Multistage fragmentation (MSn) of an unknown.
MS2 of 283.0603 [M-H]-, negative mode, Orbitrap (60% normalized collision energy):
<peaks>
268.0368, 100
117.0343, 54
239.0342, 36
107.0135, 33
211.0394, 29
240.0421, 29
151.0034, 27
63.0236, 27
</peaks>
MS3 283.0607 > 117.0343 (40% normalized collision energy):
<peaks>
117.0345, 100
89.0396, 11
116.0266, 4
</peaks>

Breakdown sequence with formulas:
C16H11O5- -(C8H6O4)-> C8H5O-
Question: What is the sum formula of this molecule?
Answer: C16H12O5
Question: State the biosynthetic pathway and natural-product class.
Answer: Shikimates and Phenylpropanoids; Flavonoids
Question: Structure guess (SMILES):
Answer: c1c(OC)cc2oc(-c3ccc(O)cc3)cc(=O)c2c1O
Question: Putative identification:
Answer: Genkwanin
